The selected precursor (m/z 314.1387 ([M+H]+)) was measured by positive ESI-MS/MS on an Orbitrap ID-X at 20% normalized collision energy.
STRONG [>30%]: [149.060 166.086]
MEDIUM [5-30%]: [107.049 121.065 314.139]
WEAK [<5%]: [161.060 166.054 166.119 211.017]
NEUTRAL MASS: 313.1314
PRECURSOR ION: C18H20NO4+
FRAGMENTS: 166.086 C9H12NO2+, 149.060 C9H9O2+, 121.065 C8H9O+, 107.049 C7H7O+
DIAGNOSTIC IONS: 107.049 = hydroxybenzyl
FORMULA: C18H19NO4
RDBE: 10
GROUPS: amide; alcohol; benzene ring
SMILES: O=C(NCCc1ccc2c(c1)OCO2)c1ccccc1CCO
